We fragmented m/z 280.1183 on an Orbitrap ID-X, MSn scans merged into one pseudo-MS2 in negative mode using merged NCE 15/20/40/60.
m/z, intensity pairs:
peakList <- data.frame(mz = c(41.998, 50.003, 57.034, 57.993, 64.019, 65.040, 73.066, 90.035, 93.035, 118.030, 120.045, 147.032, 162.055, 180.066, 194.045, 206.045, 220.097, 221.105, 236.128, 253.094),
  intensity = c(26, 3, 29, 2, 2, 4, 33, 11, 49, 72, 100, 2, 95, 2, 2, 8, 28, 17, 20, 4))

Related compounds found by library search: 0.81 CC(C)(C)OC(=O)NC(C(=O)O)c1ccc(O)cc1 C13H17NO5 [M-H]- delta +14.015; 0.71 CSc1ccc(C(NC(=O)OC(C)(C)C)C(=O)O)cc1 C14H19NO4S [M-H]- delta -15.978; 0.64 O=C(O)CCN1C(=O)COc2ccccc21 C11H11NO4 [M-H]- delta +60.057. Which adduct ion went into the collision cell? [M-H]-. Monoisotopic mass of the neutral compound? 281.1263. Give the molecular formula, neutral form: C14H19NO5. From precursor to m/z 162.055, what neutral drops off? C5H10O3. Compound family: Carboxylic acids and derivatives. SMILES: COc1ccccc1C(NC(=O)OC(C)(C)C)C(=O)O.
